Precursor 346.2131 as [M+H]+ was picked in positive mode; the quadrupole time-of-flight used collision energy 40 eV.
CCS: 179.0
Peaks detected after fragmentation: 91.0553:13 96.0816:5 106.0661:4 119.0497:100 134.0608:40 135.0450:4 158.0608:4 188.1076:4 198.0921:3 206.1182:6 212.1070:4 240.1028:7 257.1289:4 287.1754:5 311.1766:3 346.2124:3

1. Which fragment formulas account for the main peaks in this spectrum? 240.1028 C15H14NO2+, 206.1182 C12H16NO2+, 134.0608 C8H8NO+, 119.0497 C8H7O+, 91.0553 C7H7+
2. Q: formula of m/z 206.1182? C12H16NO2+
3. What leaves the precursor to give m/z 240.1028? C4H14N2O
4. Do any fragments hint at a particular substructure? 91.0553 = benzyl/tropylium
5. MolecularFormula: C19H27N3O3
6. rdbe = 8
7. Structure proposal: c1cc(CN2CCCC2)cc(C(=O)N2CCCC(O)(CC(N)=O)C2)c1
